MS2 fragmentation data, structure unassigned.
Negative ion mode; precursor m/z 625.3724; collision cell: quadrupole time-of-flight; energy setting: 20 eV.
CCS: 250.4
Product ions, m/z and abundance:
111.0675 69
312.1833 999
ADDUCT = [2M-H]-
FORMULA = C17H23N5O
SMILES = CC(NC(=O)NC(c1ccccc1)C1CCCC1)c1nc[nH]n1
